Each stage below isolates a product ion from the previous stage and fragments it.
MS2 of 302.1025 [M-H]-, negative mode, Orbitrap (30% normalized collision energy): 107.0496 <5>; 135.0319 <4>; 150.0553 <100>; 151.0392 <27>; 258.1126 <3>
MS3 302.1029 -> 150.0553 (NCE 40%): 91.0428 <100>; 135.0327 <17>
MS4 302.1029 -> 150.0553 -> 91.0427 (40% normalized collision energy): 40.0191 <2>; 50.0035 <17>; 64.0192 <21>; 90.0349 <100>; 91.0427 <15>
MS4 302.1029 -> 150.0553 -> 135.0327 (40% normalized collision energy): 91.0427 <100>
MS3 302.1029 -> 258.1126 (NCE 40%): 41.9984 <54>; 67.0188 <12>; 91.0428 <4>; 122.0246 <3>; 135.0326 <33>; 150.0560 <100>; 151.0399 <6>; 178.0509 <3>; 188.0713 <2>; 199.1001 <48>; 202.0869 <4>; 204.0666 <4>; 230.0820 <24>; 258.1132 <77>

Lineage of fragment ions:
C16H16NO5- -(C8H8O3)-> C8H8NO2- -(C2H3O2)-> C6H5N-
C16H16NO5- -(C8H8O3)-> C8H8NO2- -(CH3)-> C7H5NO2-
C16H16NO5- -(CO2)-> C15H16NO3-
{"formula": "C16H17NO5", "smiles": "COC(=O)c1ccc(NC(=O)C2CC=CCC2C(=O)O)cc1"}
